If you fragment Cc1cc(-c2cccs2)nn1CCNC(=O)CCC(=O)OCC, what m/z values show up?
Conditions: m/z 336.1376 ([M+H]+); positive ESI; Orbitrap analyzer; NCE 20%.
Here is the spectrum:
| Peak m/z | I(rel) | assignment |
| --- | --- | --- |
| 126.0548 | 23 | C6H8NO2+ |
| 129.0545 | 3 | C6H9O3+ |
| 172.0968 | 100 | C8H14NO3+ |
| 191.0637 | 3 | C10H11N2S+ |
| 208.0903 | 7 | C10H14N3S+ |
| 290.0959 | 31 | C14H16N3O2S+ |
| 318.1271 | 8 | C16H20N3O2S+ |
| 336.1373 | 41 | C16H22N3O3S+ |
